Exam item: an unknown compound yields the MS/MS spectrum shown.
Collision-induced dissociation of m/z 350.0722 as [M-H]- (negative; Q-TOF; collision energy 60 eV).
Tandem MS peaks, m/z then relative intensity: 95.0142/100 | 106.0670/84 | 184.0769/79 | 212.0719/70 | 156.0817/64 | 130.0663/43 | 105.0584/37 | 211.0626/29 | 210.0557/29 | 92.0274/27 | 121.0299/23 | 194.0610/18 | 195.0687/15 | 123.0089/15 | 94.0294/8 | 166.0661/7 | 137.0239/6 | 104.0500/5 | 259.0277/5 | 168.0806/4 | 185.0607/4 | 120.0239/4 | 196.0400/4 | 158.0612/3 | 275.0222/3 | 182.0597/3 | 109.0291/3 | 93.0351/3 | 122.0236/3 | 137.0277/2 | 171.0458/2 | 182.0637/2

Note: [M-H]- assumed; M = 350.0722 + 1.0073 = 351.0795 Da.
Accurate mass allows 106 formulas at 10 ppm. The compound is C16H17NO6S (+5.2 ppm, 9 rings plus double bonds).
Fragment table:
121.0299 C7H5O2-, loss of C9H11NO4S
106.0670 C7H8N-, loss of C9H8O6S
105.0584 C7H7N-, loss of C9H9O6S
104.0500 C7H6N-, loss of C9H10O6S
93.0351 C6H5O-, loss of C10H11NO5S
92.0274 C6H4O-, loss of C10H12NO5S
Solution: 2-(2,5-dimethoxybenzenesulfonamido)-5-methylbenzoic acid (C16H17NO6S), SMILES COc1ccc(OC)c(S(=O)(=O)Nc2ccc(C)cc2C(=O)O)c1.
